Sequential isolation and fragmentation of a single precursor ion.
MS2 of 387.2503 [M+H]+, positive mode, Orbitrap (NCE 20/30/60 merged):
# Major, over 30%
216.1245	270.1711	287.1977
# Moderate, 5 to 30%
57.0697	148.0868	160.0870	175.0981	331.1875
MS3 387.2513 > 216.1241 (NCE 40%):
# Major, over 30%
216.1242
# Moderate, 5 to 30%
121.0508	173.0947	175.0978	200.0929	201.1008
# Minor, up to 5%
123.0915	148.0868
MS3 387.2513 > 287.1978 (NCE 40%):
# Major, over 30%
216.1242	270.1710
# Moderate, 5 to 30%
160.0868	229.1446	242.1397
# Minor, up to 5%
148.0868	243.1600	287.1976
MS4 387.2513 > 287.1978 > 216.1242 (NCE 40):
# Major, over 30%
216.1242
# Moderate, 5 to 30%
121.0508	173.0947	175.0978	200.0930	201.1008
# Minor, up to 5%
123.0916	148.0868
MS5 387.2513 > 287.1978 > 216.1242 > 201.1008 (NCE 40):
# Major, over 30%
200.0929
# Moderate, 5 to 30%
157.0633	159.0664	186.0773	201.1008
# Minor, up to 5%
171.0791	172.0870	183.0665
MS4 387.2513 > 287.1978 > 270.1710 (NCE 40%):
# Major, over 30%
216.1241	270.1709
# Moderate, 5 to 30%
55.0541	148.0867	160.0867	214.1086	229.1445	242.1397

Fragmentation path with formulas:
C20H31N6O2+ -(C9H17NO2)-> C11H14N5+
C20H31N6O2+ -(C5H8O2)-> C15H23N6+ -(C4H9N)-> C11H14N5+ -(CH3)-> C10H11N5+
C20H31N6O2+ -(C5H8O2)-> C15H23N6+ -(H3N)-> C15H20N5+
Formula	C20H30N6O2
Smiles	Cc1nn(-c2nccnc2N2CCC(NC(=O)OC(C)(C)C)CC2)c(C)c1C
